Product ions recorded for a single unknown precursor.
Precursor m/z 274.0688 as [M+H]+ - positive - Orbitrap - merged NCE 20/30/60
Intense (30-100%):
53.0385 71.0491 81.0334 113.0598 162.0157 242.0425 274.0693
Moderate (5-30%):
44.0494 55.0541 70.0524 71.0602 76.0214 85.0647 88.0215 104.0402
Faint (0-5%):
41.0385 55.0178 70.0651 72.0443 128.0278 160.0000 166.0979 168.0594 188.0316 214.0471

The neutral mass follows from [M+H]+ as 274.0688 - 1.0073 = 273.0615 Da.
5 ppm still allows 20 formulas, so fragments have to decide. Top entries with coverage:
C7H16FN3O3S2 -0.7 ppm, 81%
C12H10F3NO3 +0.9 ppm, 73%
C10H15N3O2S2 +3.5 ppm, 100%
C6H11F3N5O2P +4.7 ppm, 93%
C9H17ClFNO3S +5.0 ppm, 77%
Formula C10H15N3O2S2 matches the most product ion signal (+3.5 ppm, 5 rings plus double bonds).
Sub-formulas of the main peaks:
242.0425 C9H12N3OS2+, loss of methanol (CH4O)
162.0157 C4H8N3S2+, loss of C6H8O2
113.0598 C6H9O2+, loss of C4H7N3S2
81.0334 C5H5O+, loss of C5H11N3OS2
71.0491 C4H7O+, loss of C6H9N3OS2
55.0541 C4H7+, loss of C6H9N3O2S2
53.0385 C4H5+, loss of C6H11N3O2S2
Rough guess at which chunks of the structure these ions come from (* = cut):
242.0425 *C(=O)C(Sc1nnc(N(C)C)s1)C1CC1
162.0157 *Sc1nnc(N(C)C)s1
113.0598 *C(C(=O)OC)C1CC1
81.0334 *C(=O)C(*)C1CC1
Answer: C10H15N3O2S2, COC(=O)C(Sc1nnc(N(C)C)s1)C1CC1
